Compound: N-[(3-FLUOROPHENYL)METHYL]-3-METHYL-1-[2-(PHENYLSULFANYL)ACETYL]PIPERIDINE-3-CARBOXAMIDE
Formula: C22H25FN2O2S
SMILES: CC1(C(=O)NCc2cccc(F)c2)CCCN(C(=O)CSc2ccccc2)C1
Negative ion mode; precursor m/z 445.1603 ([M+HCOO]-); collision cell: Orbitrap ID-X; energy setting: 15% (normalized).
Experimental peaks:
MZ:
44.9976,109.0110,149.0057,249.1400,399.1538
rel. int.:
31,8,3,15,100
